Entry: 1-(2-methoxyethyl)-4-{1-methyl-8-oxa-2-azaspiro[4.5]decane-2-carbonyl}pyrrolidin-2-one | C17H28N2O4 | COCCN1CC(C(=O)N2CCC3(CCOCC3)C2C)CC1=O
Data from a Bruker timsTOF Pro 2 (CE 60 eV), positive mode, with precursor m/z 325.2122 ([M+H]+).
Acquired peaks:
67.042:3[C4H5N+] 67.055:5[C5H7+] 77.039:7[C6H5+] 79.054:6[C6H7+] 81.070:4[C6H9+] 82.066:50[C5H8N+] 88.076:15[C4H10NO+] 91.055:6[C7H7+] 93.071:7[C7H9+] 95.086:6[C7H11+] 105.071:2[C8H9+] 110.061:100[C6H8NO+] 112.077:2[C6H10NO+] 121.102:3[C9H13+] 168.139:4[C10H18NO+] 210.148:2[C12H20NO2+]
Collision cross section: 179.7
